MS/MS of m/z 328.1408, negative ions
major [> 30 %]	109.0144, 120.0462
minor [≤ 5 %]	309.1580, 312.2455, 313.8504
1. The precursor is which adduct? [M-H]-
2. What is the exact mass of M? 329.1488
3. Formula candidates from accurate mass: C12H23F3N3O2P (+0.2 ppm), C11H19F4N5O2 (+1.8 ppm), C15H23NO7 (+1.9 ppm), C16H19N5O3 (-2.2 ppm); 40 CHNOPSFCl formulas within 10 ppm
4. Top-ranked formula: C16H19N5O3
5. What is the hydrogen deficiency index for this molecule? 10
6. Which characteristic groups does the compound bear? amide, lactam, methoxy, benzene ring
7. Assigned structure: COc1ccc(CN2CC(C(=O)Nc3nncn3C)CC2=O)cc1
8. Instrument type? Bruker timsTOF Pro 2
9. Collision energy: 60 eV
10. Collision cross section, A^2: 271.2
